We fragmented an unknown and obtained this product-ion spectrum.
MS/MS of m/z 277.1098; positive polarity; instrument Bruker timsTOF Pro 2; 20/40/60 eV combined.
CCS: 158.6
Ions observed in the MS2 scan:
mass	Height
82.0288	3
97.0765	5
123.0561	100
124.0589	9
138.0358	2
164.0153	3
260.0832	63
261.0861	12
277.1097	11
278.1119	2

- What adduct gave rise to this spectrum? [M+H]+
- Chemical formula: C13H13FN4O2
- Which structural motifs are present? amide, benzene ring, pyrazole, aryl fluoride
- Please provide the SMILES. Cn1ncc(C(=O)Nc2ccc(F)c(C(N)=O)c2)c1C
